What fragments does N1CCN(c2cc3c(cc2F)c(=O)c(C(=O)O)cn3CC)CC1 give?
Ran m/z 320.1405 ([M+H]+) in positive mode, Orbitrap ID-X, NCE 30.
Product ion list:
44.0495 32 C2H6N+
58.0651 23 C3H8N+
70.0650 43 C4H8N+
204.0690 21 C11H9FN2O+
205.0772 41 C11H10FN2O+
207.0923 21 C11H12FN2O+
219.0927 159 C12H12FN2O+
227.1056 40
228.1132 31 C13H14N3O+
233.1083 879 C13H14FN2O+
256.1441 288 C15H18N3O+
274.1345 39 C15H17FN3O+
276.1504 999 C15H19FN3O+
320.1403 431 C16H19FN3O3+
